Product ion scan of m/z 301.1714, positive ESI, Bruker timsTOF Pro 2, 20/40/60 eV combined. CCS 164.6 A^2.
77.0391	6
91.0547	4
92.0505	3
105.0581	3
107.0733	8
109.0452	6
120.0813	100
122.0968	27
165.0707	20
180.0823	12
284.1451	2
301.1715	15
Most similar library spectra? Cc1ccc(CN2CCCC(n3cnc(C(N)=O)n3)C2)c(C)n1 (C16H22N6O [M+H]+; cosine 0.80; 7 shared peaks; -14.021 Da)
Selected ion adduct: [M+H]+
Formulas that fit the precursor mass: C18H21FN2O (+1.1 ppm), C9H24N4O7 (-1.3 ppm), C15H22F2N2O2 (-2.7 ppm), C18H24N2S (-6.3 ppm), C13H27F2O3P (-8.2 ppm); 22 CHNOPSFCl formulas within 10 ppm
Elemental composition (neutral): C18H21FN2O
What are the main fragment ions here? 180.0823 C10H11FNO+, 165.0707 C10H10FO+, 122.0968 C8H12N+, 120.0813 C8H10N+, 107.0733 C7H9N+
Diagnostic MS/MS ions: 109.0452 = fluorobenzyl; 91.0547 = benzyl/tropylium; 77.0391 = phenyl
Structure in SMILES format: COc1ccc2c(c1F)CCC2NCc1cnc(C)cc1C
